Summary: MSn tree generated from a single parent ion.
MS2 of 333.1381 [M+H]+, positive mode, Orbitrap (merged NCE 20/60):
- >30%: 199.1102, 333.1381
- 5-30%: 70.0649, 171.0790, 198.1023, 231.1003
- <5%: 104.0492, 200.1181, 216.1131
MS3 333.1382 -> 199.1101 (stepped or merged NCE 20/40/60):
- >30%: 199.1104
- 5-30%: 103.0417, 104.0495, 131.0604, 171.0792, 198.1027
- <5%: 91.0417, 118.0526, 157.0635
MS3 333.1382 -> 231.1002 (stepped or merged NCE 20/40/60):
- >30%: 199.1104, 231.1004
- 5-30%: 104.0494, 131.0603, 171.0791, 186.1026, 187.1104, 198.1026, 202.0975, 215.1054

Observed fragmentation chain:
C16H21N4O2S+ -(C4H8NO2S)-> C12H13N3+
Question: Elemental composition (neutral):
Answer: C16H20N4O2S
Question: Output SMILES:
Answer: O=S(=O)(c1cccc(-c2nnc3n2CCCC3)c1)N1CCCC1
